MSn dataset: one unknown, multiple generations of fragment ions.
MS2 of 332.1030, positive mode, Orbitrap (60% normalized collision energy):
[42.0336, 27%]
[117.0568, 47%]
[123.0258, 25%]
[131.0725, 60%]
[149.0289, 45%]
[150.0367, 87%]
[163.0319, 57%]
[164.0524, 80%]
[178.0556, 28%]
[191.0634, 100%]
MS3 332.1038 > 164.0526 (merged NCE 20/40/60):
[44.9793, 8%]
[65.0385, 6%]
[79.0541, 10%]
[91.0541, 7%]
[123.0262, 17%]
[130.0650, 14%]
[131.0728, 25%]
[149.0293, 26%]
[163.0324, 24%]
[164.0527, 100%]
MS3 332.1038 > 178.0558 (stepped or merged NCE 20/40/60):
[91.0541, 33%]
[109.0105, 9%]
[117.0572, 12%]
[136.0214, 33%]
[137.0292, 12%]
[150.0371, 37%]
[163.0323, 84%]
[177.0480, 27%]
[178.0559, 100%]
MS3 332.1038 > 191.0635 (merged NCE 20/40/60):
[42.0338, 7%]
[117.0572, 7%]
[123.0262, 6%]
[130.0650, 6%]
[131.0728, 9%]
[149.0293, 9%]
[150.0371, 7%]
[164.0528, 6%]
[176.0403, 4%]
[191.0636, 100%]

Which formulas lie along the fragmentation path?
C14H17F3N3OS+ -(C5H7F3N2O)-> C9H10NS+
C14H17F3N3OS+ -(C5H7F3NO)-> C9H10N2S+
C14H17F3N3OS+ -(C4H6F3NO)-> C10H11N2S+
Adduct: [M+H]+
Formula: C14H16F3N3OS
Smiles: Cn1cc(-c2ccc(CCNC(=O)CCC(F)(F)F)s2)cn1
